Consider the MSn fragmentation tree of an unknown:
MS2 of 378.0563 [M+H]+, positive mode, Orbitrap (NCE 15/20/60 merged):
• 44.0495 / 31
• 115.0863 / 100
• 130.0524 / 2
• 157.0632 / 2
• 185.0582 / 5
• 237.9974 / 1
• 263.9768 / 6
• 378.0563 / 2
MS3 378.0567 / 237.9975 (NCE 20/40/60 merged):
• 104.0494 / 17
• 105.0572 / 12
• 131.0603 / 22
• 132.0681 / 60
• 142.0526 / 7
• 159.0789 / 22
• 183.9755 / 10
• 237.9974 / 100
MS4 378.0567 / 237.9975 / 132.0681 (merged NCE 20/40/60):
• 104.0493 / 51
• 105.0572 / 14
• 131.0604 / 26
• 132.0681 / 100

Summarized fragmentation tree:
C15H17BrN5O2+, minus C6H8N2O2 gives C9H9BrN3+
Formula: C15H16BrN5O2
Smiles: CN1CCC(NC(=O)Nc2cnn(-c3ccccc3Br)c2)C1=O
